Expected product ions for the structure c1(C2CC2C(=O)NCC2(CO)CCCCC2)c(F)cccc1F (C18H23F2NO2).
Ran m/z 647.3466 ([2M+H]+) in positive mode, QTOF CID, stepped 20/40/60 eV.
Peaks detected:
126.1272, 92 / 181.0442, 116 / 324.1765, 999
